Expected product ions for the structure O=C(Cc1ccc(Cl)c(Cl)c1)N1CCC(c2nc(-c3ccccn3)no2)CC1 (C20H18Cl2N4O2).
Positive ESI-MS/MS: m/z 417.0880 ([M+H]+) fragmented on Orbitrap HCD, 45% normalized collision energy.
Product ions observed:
55.0542, 35 "C4H7+"; 56.0494, 100 "C3H6N+"; 68.0494, 30 "C4H6N+"; 82.0650, 165 "C5H8N+"; 84.0806, 748 "C5H10N+"; 94.0650, 59 "C6H8N+"; 96.0442, 25 "C5H6NO+"; 105.0446, 86 "C6H5N2+"; 110.0599, 37 "C6H8NO+"; 112.0756, 882 "C6H10NO+"; 120.0555, 932 "C6H6N3+"; 132.0556, 64 "C7H6N3+"; 158.9762, 917 "C7H5Cl2+"; 198.1026, 61 "C12H12N3+"; 214.1216, 22; 231.1241, 999 "C12H15N4O+"; 417.0887, 22 "C20H19Cl2N4O2+"
